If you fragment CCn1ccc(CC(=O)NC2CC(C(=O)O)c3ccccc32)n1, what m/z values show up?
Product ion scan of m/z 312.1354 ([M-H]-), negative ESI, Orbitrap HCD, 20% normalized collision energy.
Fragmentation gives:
**big peaks [over 30%]** 268.145 [C16H18N3O-]
**mid-size peaks [5 to 30%]** 115.055 [C9H7-]; 130.066 [C9H8N-]; 152.082 [C7H10N3O-]
**small peaks [up to 5%]** 41.998 [CNO-]; 312.135 [C17H18N3O3-]
